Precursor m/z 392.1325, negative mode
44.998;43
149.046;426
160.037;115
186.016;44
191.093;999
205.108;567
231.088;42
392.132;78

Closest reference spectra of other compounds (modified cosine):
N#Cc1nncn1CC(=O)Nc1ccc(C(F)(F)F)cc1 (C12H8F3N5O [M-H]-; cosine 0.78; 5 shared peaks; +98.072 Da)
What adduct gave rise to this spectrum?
[M-H]-
Formula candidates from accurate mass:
C15H25ClFN5O2S (-1.0 ppm), C15H27N3O5S2 (+1.4 ppm), C17H24N5O2PS (+2.4 ppm), C18H18F3N5O2 (-3.8 ppm), C12H25F2N3O7S (+4.2 ppm); 58 CHNOPSFCl formulas within 5 ppm
Which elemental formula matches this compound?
C18H18F3N5O2
Functional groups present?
amide; benzene ring; pyrazole; pyrimidine; trifluoromethyl
Q: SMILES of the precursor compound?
C(=O)(Cn1cnc2c(cnn2C(C)(C)C)c1=O)Nc1ccccc1C(F)(F)F
Which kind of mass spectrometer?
Orbitrap ID-X
CE:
45% (normalized)
